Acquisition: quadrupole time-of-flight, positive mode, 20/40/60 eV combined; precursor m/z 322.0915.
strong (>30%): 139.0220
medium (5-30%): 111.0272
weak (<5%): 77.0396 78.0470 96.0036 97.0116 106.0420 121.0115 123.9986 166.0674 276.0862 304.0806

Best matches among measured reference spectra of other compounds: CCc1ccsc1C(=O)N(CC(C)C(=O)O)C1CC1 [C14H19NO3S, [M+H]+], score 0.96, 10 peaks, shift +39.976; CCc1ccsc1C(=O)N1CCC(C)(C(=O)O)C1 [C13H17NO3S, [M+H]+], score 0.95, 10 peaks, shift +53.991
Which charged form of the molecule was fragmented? [M+H]+
Exact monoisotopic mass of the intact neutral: 321.0835
Which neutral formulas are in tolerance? C16H16FNO3S (+2.3 ppm), C7H15F3N5O4P (+8.9 ppm), C14H15F4NOS (+9.9 ppm); 67 CHNOPSFCl formulas within 10 ppm
Composition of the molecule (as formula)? C16H16FNO3S
Structure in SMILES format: CCc1ccsc1C(=O)NCC(C(=O)O)c1ccc(F)cc1
What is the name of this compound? 3-[(3-ethylthiophen-2-yl)formamido]-2-(4-fluorophenyl)propanoic acid
